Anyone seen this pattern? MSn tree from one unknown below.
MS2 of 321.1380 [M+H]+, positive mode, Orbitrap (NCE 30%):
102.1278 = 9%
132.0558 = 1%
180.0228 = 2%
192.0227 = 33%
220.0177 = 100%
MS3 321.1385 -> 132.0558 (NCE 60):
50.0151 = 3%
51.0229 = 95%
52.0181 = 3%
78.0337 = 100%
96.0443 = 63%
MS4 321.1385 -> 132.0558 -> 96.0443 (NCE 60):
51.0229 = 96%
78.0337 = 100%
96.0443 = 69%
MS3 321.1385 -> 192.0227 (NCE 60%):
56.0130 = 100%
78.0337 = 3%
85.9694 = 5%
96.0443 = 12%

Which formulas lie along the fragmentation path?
C15H21N4O2S+ -(C7H15NO)-> C8H6N3OS+
formula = C15H20N4O2S
smiles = c1cccc2nc(SCC(=O)N(C(C)C)C(C)C)nc(=O)n12
